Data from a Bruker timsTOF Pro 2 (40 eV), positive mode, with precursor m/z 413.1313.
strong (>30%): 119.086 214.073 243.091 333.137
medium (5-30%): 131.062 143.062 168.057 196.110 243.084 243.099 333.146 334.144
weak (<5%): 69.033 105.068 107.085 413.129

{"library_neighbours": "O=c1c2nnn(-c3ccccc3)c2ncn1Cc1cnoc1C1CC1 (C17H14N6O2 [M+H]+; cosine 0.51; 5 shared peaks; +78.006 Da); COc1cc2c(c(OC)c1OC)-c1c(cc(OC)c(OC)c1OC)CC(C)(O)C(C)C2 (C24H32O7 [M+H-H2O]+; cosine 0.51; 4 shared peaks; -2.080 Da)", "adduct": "[M+Na]+", "candidate_formulas": "C20H23FN2O3S (+1.9 ppm), C11H24ClFN6O6 (-2.3 ppm), C15H21F3N6OS (-7.4 ppm), C16H24F5O3P (+9.6 ppm); 137 CHNOPSFCl formulas within 10 ppm", "formula": "C20H23FN2O3S", "fragments": "333.137 C19H19FN2NaO+; 196.110 C12H15NNa+; 168.057 C12H8O+; 119.086 C9H11+; 107.085 C8H11+", "rdbe": "10", "smiles": "CS(=O)(=O)Nc1ccc(F)cc1C(=O)N1CCC(Cc2ccccc2)CC1"}
